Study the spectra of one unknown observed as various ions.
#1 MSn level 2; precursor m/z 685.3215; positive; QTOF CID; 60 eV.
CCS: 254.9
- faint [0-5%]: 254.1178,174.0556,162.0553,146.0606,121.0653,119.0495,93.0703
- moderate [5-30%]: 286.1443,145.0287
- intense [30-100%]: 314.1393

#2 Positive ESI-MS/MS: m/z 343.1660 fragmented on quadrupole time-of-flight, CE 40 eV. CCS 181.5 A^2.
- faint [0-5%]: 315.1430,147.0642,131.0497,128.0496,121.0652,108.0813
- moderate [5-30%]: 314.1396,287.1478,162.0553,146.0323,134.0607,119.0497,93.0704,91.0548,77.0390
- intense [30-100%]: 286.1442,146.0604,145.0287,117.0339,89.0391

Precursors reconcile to 342.1571 from 685.3215 as [2M+H]+, 342.1587 from 343.1660 as [M+H]+.
- Formula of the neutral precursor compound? C19H22N2O4
- Major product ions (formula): from the [M+H]+ precursor, 286.1442 C17H20NO3+; 146.0604 C9H8NO+; 145.0287 C9H5O2+; 117.0339 C8H5O+; 89.0391 C7H5+
- Annotated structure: COC(=O)C1CN(C(=O)C2CNC(=O)c3ccccc32)CC1C1CC1
- Identity: rac-methyl (3R,4R)-4-cyclopropyl-1-(1-oxo-1,2,3,4-tetrahydroisoquinoline-4-carbonyl)pyrrolidine-3-carboxylate
